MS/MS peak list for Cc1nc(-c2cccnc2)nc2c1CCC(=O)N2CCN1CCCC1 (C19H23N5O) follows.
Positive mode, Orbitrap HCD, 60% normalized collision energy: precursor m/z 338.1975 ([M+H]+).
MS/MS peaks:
94.0652 7
143.0605 5
184.0872 25
198.1029 7
224.1060 9
225.1138 62
239.1294 88
267.1245 100
